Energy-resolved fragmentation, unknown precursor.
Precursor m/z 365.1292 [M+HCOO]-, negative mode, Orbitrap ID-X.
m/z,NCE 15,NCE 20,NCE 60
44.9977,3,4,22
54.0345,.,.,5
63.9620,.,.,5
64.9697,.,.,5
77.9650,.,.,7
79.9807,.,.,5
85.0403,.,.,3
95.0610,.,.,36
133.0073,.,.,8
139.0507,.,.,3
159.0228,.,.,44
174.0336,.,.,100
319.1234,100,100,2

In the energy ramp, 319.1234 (C15H19N4O2S-) starts as the base peak and 174.0336 (C5H8N3O2S-) ends as it.
Major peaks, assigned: 319.1234 C15H19N4O2S-; 174.0336 C5H8N3O2S-; 159.0228 C5H7N2O2S-; 95.0610 C5H7N2-
What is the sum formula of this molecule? C15H20N4O2S
Elucidated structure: c12ccccc1CC(CNS(=O)(=O)c1cn(C)nc1C)NC2
